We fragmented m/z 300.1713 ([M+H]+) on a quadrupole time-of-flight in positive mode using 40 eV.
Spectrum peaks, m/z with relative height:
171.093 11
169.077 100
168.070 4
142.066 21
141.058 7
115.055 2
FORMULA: C17H21N3O2
SMILES: C1CN(Cc2ccc(-c3ccccn3)nc2)CC(CO)C1O
